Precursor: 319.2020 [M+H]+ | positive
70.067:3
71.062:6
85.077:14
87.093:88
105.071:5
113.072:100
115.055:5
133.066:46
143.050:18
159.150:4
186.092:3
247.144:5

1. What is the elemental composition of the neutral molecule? C18H26N2O3
2. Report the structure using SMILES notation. CC(C)(CO)N1CCN(C(=O)C2(O)Cc3ccccc3C2)CC1
3. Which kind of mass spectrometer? Bruker timsTOF Pro 2
4. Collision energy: 40 eV
5. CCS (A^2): 183.0
